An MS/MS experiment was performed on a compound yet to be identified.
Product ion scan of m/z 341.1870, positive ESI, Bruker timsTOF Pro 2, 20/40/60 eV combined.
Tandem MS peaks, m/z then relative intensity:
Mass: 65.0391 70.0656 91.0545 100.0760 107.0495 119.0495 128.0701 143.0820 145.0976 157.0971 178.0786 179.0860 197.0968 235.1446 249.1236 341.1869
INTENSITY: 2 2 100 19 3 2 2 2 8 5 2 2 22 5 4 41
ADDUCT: [M+H]+
FORMULA: C20H24N2O3
SMILES: c1cccc(CNC(=O)C2CN(C)CCO2)c1OCc1ccccc1
NAME: N-{[2-(benzyloxy)phenyl]methyl}-4-methylmorpholine-2-carboxamide
